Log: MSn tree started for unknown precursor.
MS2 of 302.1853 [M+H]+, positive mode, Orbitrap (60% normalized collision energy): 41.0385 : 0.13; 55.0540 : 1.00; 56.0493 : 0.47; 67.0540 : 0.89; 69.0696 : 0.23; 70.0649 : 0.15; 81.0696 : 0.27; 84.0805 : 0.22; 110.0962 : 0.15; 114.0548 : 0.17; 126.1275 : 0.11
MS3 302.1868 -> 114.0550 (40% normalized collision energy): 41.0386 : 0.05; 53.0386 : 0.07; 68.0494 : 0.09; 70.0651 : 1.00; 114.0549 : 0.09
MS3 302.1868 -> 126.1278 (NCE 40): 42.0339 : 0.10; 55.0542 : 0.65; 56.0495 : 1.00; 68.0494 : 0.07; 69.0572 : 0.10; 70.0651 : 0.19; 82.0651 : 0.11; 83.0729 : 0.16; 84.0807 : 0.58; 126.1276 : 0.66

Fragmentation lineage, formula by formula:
C17H24N3O2+ -(C9H8N2O2)-> C8H16N+
FORMULA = C17H23N3O2
SMILES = CCC1(CO)CCN(c2nc(-c3ccc(C)cc3)no2)CC1
